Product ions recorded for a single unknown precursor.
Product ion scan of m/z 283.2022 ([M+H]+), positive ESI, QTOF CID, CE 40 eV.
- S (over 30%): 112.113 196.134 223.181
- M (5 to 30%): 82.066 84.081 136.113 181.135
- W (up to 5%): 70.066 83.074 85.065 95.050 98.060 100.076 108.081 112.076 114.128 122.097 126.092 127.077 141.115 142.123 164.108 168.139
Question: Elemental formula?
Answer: C15H26N2O3
Question: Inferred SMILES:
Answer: COC(=O)C1(C)CCCN1C1CCCN(C(C)C)C1=O
